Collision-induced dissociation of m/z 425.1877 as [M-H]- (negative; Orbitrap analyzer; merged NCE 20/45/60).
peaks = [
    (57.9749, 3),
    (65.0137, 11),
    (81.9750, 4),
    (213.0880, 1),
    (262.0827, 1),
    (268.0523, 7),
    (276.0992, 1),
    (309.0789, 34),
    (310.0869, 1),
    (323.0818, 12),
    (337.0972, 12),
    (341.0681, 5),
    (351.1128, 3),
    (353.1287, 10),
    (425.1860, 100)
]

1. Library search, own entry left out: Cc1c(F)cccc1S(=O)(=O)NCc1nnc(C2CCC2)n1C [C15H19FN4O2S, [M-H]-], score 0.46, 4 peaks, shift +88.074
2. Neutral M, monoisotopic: 426.1950
3. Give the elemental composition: C20H26N8OS
4. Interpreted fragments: 353.1287 C16H17N8S-; 323.0818 C14H11N8S-
5. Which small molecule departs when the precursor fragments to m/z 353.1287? C4H8O
6. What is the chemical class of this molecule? Imidazopyrazines
7. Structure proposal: CCN(Cc1cc(Nc2nc(C)cn3c(-c4cn[nH]c4)cnc23)sn1)C(C)(C)CO
